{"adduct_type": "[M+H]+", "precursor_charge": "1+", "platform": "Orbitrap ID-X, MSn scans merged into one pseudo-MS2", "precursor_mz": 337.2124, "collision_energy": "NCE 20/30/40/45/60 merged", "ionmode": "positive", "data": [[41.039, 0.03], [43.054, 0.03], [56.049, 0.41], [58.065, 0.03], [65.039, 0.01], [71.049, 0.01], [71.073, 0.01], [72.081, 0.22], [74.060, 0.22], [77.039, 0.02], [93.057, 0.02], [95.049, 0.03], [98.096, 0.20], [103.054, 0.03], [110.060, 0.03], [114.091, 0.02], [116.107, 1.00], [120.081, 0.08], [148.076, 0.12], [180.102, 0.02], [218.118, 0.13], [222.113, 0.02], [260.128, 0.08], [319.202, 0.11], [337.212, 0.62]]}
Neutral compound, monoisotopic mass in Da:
336.2049
Candidate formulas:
C18H28N2O4 (+0.6 ppm), C18H34ClFS (-0.8 ppm), C15H29FN2O5 (-2.8 ppm), C19H29FN2S (+4.7 ppm); 13 CHNOPSFCl formulas within 5 ppm
Assigned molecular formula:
C18H28N2O4
Can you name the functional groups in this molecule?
amide; ketone; alcohol; secondary amine; benzene ring
Structure, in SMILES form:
CCCC(=O)Nc1ccc(OCC(O)CNC(C)C)c(C(C)=O)c1
Substance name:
acebutolol
